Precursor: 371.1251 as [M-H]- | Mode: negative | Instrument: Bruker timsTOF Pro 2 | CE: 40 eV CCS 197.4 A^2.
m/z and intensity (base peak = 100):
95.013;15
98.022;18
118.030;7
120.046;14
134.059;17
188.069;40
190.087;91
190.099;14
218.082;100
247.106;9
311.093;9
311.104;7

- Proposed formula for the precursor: C19H19N2O6-
- Fragment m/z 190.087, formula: C11H12NO2-
- Determine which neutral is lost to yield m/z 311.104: C2H4O2
- Proposed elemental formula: C19H20N2O6
- What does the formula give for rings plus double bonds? 11
- Can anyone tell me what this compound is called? 5-[({1-[(furan-2-yl)methyl]-5-oxopyrrolidin-3-yl}formamido)methyl]-2-methoxybenzoic acid
- Annotation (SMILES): COc1ccc(CNC(=O)C2CC(=O)N(Cc3ccco3)C2)cc1C(=O)O
